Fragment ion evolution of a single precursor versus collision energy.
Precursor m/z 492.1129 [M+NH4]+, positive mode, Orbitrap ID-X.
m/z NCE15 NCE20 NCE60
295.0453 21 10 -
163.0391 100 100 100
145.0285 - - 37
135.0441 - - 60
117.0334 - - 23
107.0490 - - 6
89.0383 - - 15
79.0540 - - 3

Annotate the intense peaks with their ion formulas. 295.0453 C13H11O8+; 163.0391 C9H7O3+; 145.0285 C9H5O2+; 135.0441 C8H7O2+; 117.0334 C8H5O+; 89.0383 C7H5+
State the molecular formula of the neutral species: C22H18O12
Enter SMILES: O=C(C=Cc1ccc(O)c(O)c1)OC(C(=O)O)C(OC(=O)C=Cc1ccc(O)c(O)c1)C(=O)O
Structure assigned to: Chicoric acid
Exam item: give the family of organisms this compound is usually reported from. Asteraceae
